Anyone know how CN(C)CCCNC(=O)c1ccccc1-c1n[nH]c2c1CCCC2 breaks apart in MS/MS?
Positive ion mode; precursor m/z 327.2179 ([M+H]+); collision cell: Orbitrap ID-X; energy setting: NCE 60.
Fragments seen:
58.0651;14 = C3H8N+
86.0963;22 = C5H12N+
183.0556;16 = C11H7N2O+
192.0685;5 = C13H8N2+
197.0712;5 = C12H9N2O+
207.0920;61 = C14H11N2+
224.1187;13 = C14H14N3+
225.1027;100 = C14H13N2O+
